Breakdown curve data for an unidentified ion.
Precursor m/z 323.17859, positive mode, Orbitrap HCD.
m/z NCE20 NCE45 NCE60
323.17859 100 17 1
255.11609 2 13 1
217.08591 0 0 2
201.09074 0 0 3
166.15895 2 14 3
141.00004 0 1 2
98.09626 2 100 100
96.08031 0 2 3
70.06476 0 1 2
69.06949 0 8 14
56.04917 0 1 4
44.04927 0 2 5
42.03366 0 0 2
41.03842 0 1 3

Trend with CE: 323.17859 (C17H27N2O2S+) dominant early, 98.09626 (C6H12N+) dominant late.
In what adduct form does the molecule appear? [M+H]+. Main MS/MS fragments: 255.11609 C12H19N2O2S+; 166.15895 C11H20N+; 98.09626 C6H12N+; 69.06949 C5H9+. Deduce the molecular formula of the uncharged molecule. C17H26N2O2S. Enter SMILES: O=S(=O)(NCC1CCN(C2CCCC2)CC1)c1ccccc1.
